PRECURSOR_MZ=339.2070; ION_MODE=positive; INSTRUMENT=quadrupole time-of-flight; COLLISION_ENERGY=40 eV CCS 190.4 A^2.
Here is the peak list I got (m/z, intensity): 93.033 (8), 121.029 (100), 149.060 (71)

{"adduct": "[M+H]+", "formula": "C21H26N2O2", "smiles": "CCOc1ccc(C(=O)N2CCN(CCc3ccccc3)CC2)cc1"}
